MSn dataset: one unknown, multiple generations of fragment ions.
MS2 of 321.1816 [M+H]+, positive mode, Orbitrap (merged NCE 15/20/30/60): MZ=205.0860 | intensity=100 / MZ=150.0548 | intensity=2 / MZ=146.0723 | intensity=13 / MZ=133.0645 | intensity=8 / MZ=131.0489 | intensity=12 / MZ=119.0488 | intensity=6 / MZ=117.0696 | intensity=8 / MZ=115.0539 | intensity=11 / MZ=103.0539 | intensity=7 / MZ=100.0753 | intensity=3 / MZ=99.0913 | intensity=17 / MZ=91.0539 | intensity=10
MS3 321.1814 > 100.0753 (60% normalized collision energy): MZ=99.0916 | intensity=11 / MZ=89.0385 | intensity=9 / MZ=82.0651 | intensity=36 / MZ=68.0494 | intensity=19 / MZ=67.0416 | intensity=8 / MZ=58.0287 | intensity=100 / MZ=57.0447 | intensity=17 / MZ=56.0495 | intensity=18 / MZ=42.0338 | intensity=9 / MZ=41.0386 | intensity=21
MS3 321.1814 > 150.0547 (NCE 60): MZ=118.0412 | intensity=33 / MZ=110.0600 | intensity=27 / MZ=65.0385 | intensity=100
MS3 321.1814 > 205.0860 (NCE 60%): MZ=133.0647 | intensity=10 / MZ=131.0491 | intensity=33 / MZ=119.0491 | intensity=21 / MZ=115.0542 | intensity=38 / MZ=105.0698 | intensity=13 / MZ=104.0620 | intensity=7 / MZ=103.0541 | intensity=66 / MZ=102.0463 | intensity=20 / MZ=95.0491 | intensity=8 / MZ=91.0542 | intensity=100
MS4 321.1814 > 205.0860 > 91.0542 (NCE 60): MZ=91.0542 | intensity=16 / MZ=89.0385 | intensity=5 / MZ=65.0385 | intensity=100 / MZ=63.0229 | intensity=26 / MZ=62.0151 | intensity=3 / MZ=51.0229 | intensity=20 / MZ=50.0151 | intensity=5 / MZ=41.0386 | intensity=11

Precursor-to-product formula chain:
C17H25N2O4+ -(C12H15NO3)-> C5H10NO+
C17H25N2O4+ -(C9H17NO2)-> C8H8NO2+
C17H25N2O4+ -(C5H12N2O)-> C12H13O3+ -(C5H6O3)-> C7H7+
{"formula": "C17H24N2O4", "smiles": "C=CCc1cc(C(=O)NCCCC(=O)NC)cc(OC)c1OC"}
